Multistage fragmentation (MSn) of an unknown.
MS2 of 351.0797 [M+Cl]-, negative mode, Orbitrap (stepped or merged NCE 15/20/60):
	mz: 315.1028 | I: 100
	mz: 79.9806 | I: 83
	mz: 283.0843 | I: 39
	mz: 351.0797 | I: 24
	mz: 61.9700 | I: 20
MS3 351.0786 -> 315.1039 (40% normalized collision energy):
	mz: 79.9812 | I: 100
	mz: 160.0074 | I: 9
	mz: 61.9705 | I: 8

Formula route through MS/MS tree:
C13H20ClN2O5S- -(ClH)-> C13H19N2O5S-
formula	C13H20N2O5S
smiles	S(N)(=O)(=O)c1cc(C(=O)NC2(CC)CCOCC2)oc1C
name	N-(4-ethyloxan-4-yl)-5-methyl-4-sulfamoylfuran-2-carboxamide
